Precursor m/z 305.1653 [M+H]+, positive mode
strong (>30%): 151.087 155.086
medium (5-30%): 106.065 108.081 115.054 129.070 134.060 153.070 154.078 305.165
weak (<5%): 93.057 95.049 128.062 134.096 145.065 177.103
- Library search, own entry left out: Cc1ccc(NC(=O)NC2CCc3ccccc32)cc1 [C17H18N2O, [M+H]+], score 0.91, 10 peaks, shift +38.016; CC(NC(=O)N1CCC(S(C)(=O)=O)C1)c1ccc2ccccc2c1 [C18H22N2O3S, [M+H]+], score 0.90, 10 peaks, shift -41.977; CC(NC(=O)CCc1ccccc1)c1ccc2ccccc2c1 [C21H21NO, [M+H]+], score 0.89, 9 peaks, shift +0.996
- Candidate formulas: C14H25ClF4 (-0.2 ppm), C20H20N2O (+1.5 ppm), C10H18F2N8O (+2.8 ppm), C12H24N4O3S (+3.7 ppm), C19H25ClO (-4.5 ppm); 13 CHNOPSFCl formulas within 5 ppm
- What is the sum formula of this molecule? C20H20N2O
- Determine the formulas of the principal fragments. 155.086 C12H11+, 153.070 C12H9+, 151.087 C8H11N2O+
- Groups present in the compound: amide; aniline nitrogen; benzene ring
- Translate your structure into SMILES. Cc1ccc(N)cc1C(=O)NC(C)c1cccc2ccccc12
- Instrument: Orbitrap ID-X
- Which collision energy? stepped or merged NCE 15/20/60
